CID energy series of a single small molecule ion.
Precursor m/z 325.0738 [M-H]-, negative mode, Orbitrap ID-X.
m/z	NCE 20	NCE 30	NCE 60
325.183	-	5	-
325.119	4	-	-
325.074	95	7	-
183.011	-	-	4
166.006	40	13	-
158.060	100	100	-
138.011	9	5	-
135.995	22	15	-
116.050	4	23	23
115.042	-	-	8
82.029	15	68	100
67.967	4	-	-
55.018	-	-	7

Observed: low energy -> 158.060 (C10H8NO-) base peak; high energy -> 82.029 (C4H4NO-) base peak.
- Molecular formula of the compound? C18H15ClN2O2
- Structure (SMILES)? Cc1onc(-c2ccccc2)c1C(=O)NCc1ccc(Cl)cc1
